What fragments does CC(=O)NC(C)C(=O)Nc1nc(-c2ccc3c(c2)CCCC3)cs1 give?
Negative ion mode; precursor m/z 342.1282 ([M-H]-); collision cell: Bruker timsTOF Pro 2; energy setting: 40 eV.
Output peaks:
big peaks [> 30 %]: m/z 266.1311 229.0808 228.0730
mid-size peaks [5–30 %]: m/z 300.1185 212.1204
small peaks [≤ 5 %]: m/z 238.0989 227.0656
CCS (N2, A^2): 195.1
